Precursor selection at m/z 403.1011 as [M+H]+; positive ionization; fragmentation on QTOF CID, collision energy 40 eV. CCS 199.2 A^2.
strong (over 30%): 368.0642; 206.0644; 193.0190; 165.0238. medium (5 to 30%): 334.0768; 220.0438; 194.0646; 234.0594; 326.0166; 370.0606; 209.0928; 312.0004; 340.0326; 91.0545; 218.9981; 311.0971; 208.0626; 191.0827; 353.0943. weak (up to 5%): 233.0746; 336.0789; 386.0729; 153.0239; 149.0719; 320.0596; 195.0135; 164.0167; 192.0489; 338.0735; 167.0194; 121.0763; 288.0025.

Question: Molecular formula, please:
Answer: C17H18N6O2S2
Question: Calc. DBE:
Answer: 12
Question: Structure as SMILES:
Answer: C1(C)CCc2c(sc(NC(=O)CSc3ncnc4[nH]cnc34)c2C(N)=O)C1
